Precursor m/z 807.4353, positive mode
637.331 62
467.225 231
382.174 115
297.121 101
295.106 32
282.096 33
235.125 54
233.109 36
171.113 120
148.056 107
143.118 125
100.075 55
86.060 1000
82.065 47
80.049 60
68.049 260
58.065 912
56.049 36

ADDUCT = [M+H]+
NEUTRAL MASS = 806.4291
FORMULA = C42H56F2N8O6
FRAGMENTS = 467.225 C26H29F2N4O2+, 382.174 C22H22F2N3O+, 171.113 C8H15N2O2+, 148.056 C9H7FN+, 143.118 C7H15N2O+, 86.060 C4H8NO+, 68.049 C4H6N+, 58.065 C3H8N+
RDBE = 18
NAME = Birinapant
SMILES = CCC(NC(=O)C(C)NC)C(=O)N1CC(O)CC1Cc1c(-c2[nH]c3cc(F)ccc3c2CC2CC(O)CN2C(=O)C(CC)NC(=O)C(C)NC)[nH]c2cc(F)ccc12
INSTRUMENT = Orbitrap ID-X
COLLISION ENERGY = stepped or merged NCE 20/30/60
